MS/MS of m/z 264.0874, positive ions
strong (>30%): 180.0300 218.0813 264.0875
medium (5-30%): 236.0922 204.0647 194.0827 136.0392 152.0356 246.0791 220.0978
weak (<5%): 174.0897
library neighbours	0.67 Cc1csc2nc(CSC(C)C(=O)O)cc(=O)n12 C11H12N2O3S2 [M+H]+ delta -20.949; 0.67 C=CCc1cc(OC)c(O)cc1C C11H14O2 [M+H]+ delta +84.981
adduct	[M+H]+
formula	C13H13NO5
precursor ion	C13H14NO5+
smiles	CC1(C)CC(=O)N(c2ccc(C(=O)O)c(O)c2)C1=O
instrument	Bruker timsTOF Pro 2
collision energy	20 eV
ccs	222.0
